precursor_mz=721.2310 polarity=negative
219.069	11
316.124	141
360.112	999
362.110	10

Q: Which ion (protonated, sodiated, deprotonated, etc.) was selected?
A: [2M-H]-
Q: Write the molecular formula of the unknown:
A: C18H20ClN3O3
Q: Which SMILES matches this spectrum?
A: Cc1nn(Cc2ccc(Cl)cc2)c(C)c1C(=O)N1CCC(C(=O)O)C1
Q: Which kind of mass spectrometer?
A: Bruker timsTOF Pro 2
Q: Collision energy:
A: 40 eV
Q: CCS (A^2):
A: 262.6
